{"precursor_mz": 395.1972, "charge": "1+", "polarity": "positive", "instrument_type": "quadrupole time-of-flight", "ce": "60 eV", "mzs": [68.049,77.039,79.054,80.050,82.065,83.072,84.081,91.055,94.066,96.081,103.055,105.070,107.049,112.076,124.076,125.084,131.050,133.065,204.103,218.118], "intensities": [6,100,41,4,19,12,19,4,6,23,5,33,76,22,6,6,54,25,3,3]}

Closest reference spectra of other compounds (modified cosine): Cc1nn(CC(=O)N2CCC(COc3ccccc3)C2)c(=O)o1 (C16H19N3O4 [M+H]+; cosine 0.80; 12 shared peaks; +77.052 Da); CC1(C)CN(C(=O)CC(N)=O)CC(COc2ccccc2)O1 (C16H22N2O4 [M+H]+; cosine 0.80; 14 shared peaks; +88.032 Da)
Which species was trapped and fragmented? [M+H]+
Elemental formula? C23H26N2O4
Is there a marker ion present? 84.081 = tetrahydropyridinium (piperidine type), 77.039 = phenyl
Report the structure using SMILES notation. c1ccc2c(c1)OCC(NC(=O)C1CCN(C(=O)COc3ccccc3)CC1)C2
